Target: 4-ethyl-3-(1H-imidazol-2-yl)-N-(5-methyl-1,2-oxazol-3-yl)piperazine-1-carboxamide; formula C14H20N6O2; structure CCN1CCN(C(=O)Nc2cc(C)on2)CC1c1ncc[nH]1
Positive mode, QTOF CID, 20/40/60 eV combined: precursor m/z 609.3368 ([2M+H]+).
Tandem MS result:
Tall (>30%) at m/z 113.1079 181.1446 237.1344 305.1729.
Medium (5-30%) at m/z 111.0906 125.0353.
Short (<5%) at m/z 69.0451 182.1520.
